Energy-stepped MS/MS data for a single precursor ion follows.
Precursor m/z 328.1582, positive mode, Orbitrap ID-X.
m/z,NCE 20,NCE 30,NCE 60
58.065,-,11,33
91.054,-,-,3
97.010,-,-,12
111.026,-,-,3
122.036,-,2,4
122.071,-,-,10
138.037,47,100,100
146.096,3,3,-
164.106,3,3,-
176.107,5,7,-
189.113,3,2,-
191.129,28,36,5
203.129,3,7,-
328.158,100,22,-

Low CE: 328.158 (C17H22N5S+) most intense. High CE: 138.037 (C7H8NS+) most intense.
Adduct	[M+H]+
Fragments	191.129 C10H15N4+; 138.037 C7H8NS+; 58.065 C3H8N+
Formula	C17H21N5S
Smiles	c1cnc(N2CC3CN(Cc4nc5c(s4)CCC5)CC3C2)nc1
